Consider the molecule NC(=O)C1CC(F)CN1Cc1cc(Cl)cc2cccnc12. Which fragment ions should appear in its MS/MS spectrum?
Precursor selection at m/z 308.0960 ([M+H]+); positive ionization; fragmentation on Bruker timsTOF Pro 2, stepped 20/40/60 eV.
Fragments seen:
# major (over 30%)
141.058; 176.027; 308.097
# moderate (5 to 30%)
243.069; 263.075
# minor (up to 5%)
114.047; 140.050
CCS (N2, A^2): 164.5
